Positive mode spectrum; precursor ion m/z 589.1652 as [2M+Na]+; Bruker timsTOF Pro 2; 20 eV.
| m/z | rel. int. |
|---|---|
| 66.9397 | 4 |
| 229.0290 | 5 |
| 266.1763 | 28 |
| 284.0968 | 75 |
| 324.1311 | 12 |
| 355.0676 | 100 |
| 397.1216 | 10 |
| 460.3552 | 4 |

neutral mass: 283.0878
precursor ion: C26H34N2NaO8S2+
formula: C13H17NO4S
rdbe: 6
groups: amide; sulfone; methoxy; benzene ring
smiles: COc1cccc(C(=O)NC2CCS(=O)(=O)C2C)c1
